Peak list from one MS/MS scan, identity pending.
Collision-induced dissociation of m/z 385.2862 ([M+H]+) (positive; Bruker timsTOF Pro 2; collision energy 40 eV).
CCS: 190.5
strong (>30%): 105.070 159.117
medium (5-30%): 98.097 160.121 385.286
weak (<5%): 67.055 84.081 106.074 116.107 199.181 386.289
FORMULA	C24H36N2O2
SMILES	Cc1ccccc1C1(C(=O)N2CCC(OCCN3CCCC3)CC2)CCCC1
